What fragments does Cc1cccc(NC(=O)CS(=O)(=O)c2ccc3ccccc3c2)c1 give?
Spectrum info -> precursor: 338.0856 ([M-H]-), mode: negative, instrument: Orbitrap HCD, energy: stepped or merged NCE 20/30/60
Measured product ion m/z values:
M/Z Abundance ion
205.0318 1.00 C11H9O2S-
141.0704 0.69
338.0846 0.25 C19H16NO3S-
63.9619 0.21 O2S-
231.0116 0.13 C12H7O3S-
78.9855 0.08 CH3O2S-
106.0658 0.06 C7H8N-
167.0499 0.03
183.0448 0.03
60.9748 0.02 CHOS-
